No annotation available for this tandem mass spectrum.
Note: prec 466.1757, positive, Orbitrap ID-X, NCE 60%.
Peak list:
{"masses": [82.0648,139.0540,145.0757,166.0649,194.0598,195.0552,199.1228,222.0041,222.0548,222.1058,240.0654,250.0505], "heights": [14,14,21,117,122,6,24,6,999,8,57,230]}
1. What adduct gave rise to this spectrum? [M+H]+
2. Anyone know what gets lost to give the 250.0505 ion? C13H16N2O
3. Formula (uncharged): C28H23N3O4
4. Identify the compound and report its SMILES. O=C1Nc2ccccc2C1C1CCN(C(=O)c2cccc(N3C(=O)c4ccccc4C3=O)c2)CC1
